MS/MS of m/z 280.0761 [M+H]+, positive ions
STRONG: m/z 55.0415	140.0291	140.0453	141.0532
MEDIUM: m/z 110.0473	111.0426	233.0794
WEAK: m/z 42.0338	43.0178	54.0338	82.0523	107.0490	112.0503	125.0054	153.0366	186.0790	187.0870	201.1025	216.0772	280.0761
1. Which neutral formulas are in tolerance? C20H9NO (+1.5 ppm), C8H12F2N5O2P (-3.0 ppm), C12H13N3O3S (+3.8 ppm), C6H15F2N3O5S (-4.4 ppm); 19 CHNOPSFCl formulas within 5 ppm
2. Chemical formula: C12H13N3O3S
3. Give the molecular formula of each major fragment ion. 233.0794 C11H11N3O3+, 141.0532 C5H7N3O2+, 140.0453 C5H6N3O2+, 140.0291 C7H8OS+, 111.0426 C4H5N3O+, 110.0473 C5H6N2O+
4. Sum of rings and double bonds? 8
5. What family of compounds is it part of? Imidazoles
6. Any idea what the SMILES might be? CSc1ccc(OCc2ncc([N+](=O)[O-])n2C)cc1
7. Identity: Fexinidazole
8. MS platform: Orbitrap ID-X
9. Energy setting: NCE 30%
